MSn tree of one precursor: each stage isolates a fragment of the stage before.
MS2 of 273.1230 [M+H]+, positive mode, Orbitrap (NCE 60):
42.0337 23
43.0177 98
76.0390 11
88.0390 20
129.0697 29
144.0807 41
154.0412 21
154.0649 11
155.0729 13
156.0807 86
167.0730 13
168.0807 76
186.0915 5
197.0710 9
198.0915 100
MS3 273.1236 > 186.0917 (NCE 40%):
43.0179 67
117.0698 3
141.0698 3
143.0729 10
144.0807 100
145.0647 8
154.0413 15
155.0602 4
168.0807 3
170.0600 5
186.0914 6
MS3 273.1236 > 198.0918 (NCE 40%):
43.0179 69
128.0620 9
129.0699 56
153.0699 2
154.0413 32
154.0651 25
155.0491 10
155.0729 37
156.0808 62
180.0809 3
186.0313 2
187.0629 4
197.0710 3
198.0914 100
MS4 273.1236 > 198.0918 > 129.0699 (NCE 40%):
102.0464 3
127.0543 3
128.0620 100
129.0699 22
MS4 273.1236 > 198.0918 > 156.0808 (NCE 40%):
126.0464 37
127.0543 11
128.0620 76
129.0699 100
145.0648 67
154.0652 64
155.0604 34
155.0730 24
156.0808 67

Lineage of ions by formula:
C15H17N2O3+ -(C3H5NO2)-> C12H12NO+
C15H17N2O3+ -(C2H5NO2)-> C13H12NO+ -(C3H3NO)-> C10H9+
C15H17N2O3+ -(C2H5NO2)-> C13H12NO+ -(C2H2O)-> C11H10N+
Question: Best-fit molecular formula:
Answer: C15H16N2O3
Question: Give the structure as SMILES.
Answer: CC(=O)c1ccc2cc(NCC(N)C(=O)O)ccc2c1
Question: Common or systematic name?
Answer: L-ANAP
